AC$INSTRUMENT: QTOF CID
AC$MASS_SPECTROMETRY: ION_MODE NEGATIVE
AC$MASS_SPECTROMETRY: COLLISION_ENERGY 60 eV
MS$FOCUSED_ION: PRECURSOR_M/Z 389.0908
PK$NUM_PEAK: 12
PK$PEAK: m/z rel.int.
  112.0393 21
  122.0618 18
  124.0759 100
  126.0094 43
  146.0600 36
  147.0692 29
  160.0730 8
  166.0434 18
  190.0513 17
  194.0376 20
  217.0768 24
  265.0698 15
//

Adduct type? [M-H]-. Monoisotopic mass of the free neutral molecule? 390.0982. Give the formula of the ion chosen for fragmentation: C19H18ClN2O5-. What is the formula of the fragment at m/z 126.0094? C6H5ClN-. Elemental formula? C19H19ClN2O5. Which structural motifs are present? carboxylic acid; amide; lactam; benzene ring; furan; aryl chloride. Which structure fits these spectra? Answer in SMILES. Cc1oc(CN(C)C(=O)C2CCN(c3ccc(Cl)cc3)C2=O)cc1C(=O)O.
